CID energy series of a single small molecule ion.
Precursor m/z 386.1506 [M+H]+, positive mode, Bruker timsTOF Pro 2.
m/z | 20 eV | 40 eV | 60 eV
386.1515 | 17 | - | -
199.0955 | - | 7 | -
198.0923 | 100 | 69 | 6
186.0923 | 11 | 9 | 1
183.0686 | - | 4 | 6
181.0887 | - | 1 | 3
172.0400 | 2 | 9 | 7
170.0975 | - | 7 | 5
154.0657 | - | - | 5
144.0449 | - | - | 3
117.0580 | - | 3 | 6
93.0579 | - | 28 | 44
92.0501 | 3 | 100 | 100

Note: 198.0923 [C13H12NO+] is the top peak at low CE, replaced by 92.0501 [C6H6N+] once the energy is high.
{"fragments": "198.0923 C13H12NO+; 186.0923 C12H12NO+; 93.0579 C6H7N+; 92.0501 C6H6N+", "formula": "C23H19N3O3", "name": "1-oxo-N-({4-[(pyridin-2-yl)methoxy]phenyl}methyl)-1,2-dihydroisoquinoline-4-carboxamide", "smiles": "c1ccnc(COc2ccc(CNC(=O)c3c[nH]c(=O)c4ccccc34)cc2)c1"}
